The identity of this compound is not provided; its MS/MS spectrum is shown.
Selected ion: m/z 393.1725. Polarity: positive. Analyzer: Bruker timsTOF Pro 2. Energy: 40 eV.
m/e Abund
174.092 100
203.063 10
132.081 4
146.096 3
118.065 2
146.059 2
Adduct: [M+H]+. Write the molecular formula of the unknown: C22H21FN4O2. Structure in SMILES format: c1(-n2ccc(C(=O)NC(C)c3ccc4c(c3)CCC(=O)N4)n2)ccc(F)cc1C.
